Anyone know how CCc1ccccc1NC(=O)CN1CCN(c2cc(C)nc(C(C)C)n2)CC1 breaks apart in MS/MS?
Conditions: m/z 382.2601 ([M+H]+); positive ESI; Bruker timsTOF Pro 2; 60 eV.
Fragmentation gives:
93.0445  82, 109.0759  143, 121.0761  147, 122.0833  94, 135.0889  266, 136.0866  113, 136.0997  400, 137.1056  215, 150.1026  90, 151.1230  261, 152.1191  121, 162.1030  283, 163.1102  194, 164.1185  863, 178.1343  999, 188.1183  82, 204.1495  247, 205.1484  91, 206.1641  179, 233.1760  177
